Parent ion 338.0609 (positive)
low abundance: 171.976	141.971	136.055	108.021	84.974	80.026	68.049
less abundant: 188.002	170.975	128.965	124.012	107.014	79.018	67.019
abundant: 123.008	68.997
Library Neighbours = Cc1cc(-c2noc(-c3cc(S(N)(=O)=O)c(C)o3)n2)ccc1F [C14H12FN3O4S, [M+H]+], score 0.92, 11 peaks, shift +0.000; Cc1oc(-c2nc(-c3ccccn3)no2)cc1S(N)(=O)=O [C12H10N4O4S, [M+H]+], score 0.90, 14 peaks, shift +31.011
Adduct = [M+H]+
Neutral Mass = 337.0533
Formula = C14H12FN3O4S
Fragments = 79.018 C5H3O+
Smiles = Cc1ccc(-c2noc(-c3cc(S(N)(=O)=O)c(C)o3)n2)cc1F
Instrument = Bruker timsTOF Pro 2
Collision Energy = 60 eV
Ccs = 179.9
